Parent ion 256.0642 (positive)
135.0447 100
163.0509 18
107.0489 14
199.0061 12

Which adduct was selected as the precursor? [M+H-H2O]+. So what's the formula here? C11H15NO5S. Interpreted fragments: 199.0061 C8H7O4S+, 135.0447 C8H7O2+, 107.0489 C7H7O+. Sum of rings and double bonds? 5. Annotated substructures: carboxylic acid; alcohol; sulfonamide; benzene ring. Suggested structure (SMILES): Cc1ccc(C(=O)O)cc1S(=O)(=O)NCC(C)O. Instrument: Bruker timsTOF Pro 2. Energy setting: 20 eV. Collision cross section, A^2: 155.5.
